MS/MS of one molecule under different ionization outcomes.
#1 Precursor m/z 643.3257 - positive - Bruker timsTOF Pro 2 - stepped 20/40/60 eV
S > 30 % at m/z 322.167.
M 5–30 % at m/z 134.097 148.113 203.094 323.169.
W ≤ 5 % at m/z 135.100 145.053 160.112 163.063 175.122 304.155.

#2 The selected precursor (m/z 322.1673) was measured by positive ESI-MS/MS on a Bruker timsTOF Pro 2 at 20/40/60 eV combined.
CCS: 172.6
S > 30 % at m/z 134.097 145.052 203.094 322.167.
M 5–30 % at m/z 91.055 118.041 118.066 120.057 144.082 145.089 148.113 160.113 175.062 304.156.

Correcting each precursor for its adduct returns 321.1592 from 643.3257 as [2M+H]+, 321.1600 from 322.1673 as [M+H]+.
Formula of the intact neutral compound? C18H19N5O. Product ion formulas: from the [2M+H]+ precursor, 322.167 C18H20N5O+; 203.094 C10H11N4O+; 148.113 C10H14N+; 134.097 C9H12N+. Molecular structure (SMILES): CC1CN(C)c2ccccc2CN1C(=O)c1nccn2ccnc12.
